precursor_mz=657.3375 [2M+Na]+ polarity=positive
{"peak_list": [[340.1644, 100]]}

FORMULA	C17H23N3O3
INSTRUMENT	Bruker timsTOF Pro 2
COLLISION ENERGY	20 eV
CCS	267.8
